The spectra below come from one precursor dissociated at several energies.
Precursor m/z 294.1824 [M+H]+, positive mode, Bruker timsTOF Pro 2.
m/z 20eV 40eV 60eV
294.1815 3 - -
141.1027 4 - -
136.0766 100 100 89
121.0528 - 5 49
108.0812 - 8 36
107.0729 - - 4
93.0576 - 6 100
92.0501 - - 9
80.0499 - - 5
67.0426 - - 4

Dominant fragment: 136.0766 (C8H10NO+) at low energy, 93.0576 (C6H7N+) at high energy.
Give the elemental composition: C15H23N3O3
2D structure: CCc1c(C(=O)N2CCCC(O)(CC(N)=O)C2)ccn1C
